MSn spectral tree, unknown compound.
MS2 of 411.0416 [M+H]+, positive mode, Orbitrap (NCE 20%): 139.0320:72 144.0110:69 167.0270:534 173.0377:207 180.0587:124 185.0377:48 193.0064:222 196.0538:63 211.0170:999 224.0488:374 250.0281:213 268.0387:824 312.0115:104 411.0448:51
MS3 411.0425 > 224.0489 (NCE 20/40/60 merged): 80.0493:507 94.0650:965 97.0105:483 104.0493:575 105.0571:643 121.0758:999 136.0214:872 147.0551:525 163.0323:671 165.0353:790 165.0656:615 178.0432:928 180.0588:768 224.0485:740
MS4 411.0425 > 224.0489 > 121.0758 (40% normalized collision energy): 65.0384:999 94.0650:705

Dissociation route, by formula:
C15H15N4O6S2+ -(C6H5NO4S)-> C9H10N3O2S+
- Molecular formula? C15H14N4O6S2
- Structure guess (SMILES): Nc1nc(C(=CCC(=O)O)C(=O)NC2C(=O)N3C(C(=O)O)=CCSC23)cs1
- Which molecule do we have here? ceftibuten
